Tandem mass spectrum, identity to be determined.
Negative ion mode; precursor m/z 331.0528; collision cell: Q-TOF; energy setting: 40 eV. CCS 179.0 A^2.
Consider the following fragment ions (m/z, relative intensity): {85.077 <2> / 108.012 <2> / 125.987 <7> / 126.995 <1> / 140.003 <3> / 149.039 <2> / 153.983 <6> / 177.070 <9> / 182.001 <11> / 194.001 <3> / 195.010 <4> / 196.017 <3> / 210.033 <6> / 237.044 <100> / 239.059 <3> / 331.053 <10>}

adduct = [M-H]-
formula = C13H17ClN2O4S
groups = amide, phenol, sulfonamide, benzene ring, piperazine, aryl chloride
smiles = CCS(=O)(=O)N1CCN(C(=O)c2ccc(O)c(Cl)c2)CC1
